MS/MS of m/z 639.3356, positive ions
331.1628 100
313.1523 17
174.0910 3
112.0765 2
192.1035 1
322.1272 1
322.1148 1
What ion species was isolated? [2M+Na]+. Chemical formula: C16H24N2O4. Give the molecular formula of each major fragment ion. 331.1628 C16H24N2NaO4+; 313.1523 C16H22N2NaO3+. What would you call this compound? 2-[(1S,2R)-2-hydroxycyclohexyl]-1-{3-[5-(methoxymethyl)-1,2-oxazol-3-yl]azetidin-1-yl}ethan-1-one. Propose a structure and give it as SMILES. COCc1cc(C2CN(C(=O)CC3CCCCC3O)C2)no1. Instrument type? Bruker timsTOF Pro 2. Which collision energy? 60 eV. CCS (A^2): 245.6.
